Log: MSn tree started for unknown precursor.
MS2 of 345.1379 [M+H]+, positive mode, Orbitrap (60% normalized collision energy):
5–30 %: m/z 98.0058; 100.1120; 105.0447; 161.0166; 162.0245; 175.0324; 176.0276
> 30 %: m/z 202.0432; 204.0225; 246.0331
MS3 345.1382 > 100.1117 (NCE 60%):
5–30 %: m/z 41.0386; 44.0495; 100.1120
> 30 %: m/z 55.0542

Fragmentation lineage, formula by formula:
C17H21N4O2S+ -(C11H7N3O2S)-> C6H14N+
Which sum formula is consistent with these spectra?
C17H20N4O2S
Annotation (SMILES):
C(=O)(c1snc(-c2ccccn2)c1NC(C)=O)N1CCC(C)CC1
Compound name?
N-[5-(4-METHYLPIPERIDINE-1-CARBONYL)-3-(PYRIDIN-2-YL)-1,2-THIAZOL-4-YL]ACETAMIDE
